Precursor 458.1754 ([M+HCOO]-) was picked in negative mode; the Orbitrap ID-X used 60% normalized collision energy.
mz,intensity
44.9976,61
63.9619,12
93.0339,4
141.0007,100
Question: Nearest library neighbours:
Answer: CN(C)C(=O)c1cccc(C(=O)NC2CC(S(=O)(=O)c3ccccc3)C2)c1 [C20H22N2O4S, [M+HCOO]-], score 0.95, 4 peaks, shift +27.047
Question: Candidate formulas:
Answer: C22H27N3O3S (-0.3 ppm), C16H26F3N3O6 (-0.4 ppm), C13H29FN7O3PS (-0.5 ppm), C17H34Cl2N3O2P (+1.5 ppm), C16H28N7O2PS (+2.2 ppm); 59 CHNOPSFCl formulas within 5 ppm
Question: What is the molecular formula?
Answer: C22H27N3O3S
Question: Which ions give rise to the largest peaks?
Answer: 93.0339 C6H5O-; 63.9619 O2S-
Question: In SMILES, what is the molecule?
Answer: O=C(Nc1ccc2c(c1)CCCN2S(=O)(=O)c1ccccc1)NC1CCCCC1
